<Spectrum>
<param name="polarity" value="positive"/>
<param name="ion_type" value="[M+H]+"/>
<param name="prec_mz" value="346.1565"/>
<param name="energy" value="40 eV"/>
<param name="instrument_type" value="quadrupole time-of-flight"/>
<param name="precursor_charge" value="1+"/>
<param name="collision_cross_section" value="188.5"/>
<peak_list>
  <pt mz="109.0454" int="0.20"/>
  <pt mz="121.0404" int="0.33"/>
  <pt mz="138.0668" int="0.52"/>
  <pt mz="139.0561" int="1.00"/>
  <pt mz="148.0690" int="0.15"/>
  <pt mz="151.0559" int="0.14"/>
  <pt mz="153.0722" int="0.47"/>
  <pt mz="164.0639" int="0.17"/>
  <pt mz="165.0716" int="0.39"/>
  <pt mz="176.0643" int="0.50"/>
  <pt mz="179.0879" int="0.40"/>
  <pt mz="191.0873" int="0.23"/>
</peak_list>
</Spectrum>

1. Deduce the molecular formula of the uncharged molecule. C18H20FN3O3
2. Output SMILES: COc1cccc(C2(NC(=O)c3ccc(C)nn3)CCOCC2)c1F
